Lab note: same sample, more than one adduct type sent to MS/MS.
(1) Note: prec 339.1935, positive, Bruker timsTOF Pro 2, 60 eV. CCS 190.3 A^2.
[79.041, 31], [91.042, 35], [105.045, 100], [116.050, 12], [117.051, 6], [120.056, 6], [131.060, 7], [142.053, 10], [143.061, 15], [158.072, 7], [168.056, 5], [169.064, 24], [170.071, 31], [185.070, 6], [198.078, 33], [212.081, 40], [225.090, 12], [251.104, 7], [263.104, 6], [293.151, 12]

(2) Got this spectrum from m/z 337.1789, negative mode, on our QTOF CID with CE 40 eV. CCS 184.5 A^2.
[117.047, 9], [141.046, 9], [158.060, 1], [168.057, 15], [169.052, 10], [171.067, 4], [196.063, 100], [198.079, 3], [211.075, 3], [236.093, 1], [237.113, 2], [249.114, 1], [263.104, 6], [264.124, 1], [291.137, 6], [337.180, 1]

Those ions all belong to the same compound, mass 338.1862 from 339.1935 as [M+H]+; 338.1862 from 337.1789 as [M-H]-.
{"formula": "C18H22N6O", "fragments": "from the [M-H]- precursor, 291.137 C16H15N6-, 263.104 C14H11N6-, 196.063 C10H6N5-", "name": "N-[(1-ethoxycyclopentyl)methyl]-3-(pyridin-4-yl)-[1,2,4]triazolo[4,3-b]pyridazin-6-amine", "smiles": "CCOC1(CNc2ccc3nnc(-c4ccncc4)n3n2)CCCC1"}
